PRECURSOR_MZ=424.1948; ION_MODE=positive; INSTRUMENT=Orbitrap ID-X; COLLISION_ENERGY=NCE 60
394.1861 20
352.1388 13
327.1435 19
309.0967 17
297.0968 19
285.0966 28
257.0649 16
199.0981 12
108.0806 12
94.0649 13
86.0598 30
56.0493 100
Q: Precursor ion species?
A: [M+H]+
Q: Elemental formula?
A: C20H24F3N5O2
Q: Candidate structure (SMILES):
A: c1(OC(F)(F)F)cc(-c2cc(C3C4CN(C5COC5)CC43)n(C(C)C)n2)cnc1N
Q: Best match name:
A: DLK-IN-1
